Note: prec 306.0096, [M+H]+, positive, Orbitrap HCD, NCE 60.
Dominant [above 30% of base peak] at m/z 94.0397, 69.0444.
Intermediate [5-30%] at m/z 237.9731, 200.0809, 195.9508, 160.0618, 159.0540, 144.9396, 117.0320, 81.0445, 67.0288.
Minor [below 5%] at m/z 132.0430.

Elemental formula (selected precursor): C10H9BrN7+. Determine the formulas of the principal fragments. 237.9731 C7H5BrN5+; 160.0618 C7H6N5+; 159.0540 C7H5N5+; 69.0444 C3H5N2+; 67.0288 C3H3N2+. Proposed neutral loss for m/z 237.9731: C3H4N2. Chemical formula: C10H8BrN7. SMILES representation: Nc1nc(-n2cccn2)nc(-n2cccn2)c1Br. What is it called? Taminadenant.
